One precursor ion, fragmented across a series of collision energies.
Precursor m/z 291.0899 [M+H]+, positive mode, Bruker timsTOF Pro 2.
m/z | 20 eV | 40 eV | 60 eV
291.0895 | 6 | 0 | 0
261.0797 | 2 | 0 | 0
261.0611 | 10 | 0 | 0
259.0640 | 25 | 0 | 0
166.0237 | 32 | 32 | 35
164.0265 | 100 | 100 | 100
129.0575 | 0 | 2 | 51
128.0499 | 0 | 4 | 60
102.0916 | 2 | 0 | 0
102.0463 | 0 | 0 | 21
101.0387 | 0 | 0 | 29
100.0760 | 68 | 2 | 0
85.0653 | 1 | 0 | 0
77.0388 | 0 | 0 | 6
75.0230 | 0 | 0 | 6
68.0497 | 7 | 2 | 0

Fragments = 259.0640 C14H12ClN2O+, 164.0265 C9H7ClN+, 129.0575 C9H7N+, 128.0499 C9H6N+, 101.0387 C8H5+, 100.0760 C5H10NO+
Formula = C15H15ClN2O2
Smiles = c12c(Cl)cccc1[nH]cc2CC(=O)NC(C#C)COC
